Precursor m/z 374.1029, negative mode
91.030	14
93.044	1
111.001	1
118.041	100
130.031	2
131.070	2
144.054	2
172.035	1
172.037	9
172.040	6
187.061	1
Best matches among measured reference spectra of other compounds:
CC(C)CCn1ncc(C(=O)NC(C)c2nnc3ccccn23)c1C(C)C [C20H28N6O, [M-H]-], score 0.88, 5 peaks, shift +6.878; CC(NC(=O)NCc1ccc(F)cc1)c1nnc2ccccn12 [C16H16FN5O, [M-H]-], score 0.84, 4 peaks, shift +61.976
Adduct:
[M+HCOO]-
So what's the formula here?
C16H16ClN5O
Write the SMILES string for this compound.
CC(NC(=O)NCc1ccc(Cl)cc1)c1nnc2ccccn12
MS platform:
Bruker timsTOF Pro 2
Energy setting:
60 eV
Collision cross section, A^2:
184.7
